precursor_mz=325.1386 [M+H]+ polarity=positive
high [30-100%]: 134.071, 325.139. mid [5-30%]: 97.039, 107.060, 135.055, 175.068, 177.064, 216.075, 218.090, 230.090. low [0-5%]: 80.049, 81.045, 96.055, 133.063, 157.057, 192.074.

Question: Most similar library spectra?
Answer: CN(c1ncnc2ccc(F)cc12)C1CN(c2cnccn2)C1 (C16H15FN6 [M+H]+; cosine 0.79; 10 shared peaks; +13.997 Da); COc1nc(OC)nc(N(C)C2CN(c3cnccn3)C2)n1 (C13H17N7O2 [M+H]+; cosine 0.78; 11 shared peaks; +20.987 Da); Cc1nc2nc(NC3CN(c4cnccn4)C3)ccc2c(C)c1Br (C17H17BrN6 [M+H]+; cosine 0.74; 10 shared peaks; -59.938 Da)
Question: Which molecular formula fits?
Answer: C14H15F3N6
Question: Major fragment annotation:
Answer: 230.090 C10H11F3N3+; 218.090 C9H11F3N3+; 216.075 C9H9F3N3+; 192.074 C7H9F3N3+; 134.071 C7H8N3+; 107.060 C6H7N2+
Question: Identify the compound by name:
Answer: N,2-dimethyl-N-[1-(pyrazin-2-yl)azetidin-3-yl]-6-(trifluoromethyl)pyrimidin-4-amine
Question: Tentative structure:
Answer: Cc1nc(N(C)C2CN(c3cnccn3)C2)cc(C(F)(F)F)n1
Question: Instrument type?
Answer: Orbitrap ID-X
Question: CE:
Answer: NCE 20/45/60 merged
